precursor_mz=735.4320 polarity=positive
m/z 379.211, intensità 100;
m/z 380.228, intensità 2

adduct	[2M+Na]+
formula	C20H28N4O2
fragments	379.211 C20H28N4NaO2+
instrument	Bruker timsTOF Pro 2
collision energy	40 eV
ccs	285.7
